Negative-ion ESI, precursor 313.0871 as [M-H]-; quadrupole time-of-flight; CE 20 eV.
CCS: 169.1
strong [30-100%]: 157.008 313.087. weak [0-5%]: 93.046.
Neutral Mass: 314.0936
Formula: C13H18N2O5S
Fragments: 157.008 C5H5N2O2S-
Groups: carboxylic acid, sulfonamide, pyridine
Smiles: O=C(O)C(CNS(=O)(=O)c1cccnc1)C1CCOCC1
Name: 2-(oxan-4-yl)-3-(pyridine-3-sulfonamido)propanoic acid
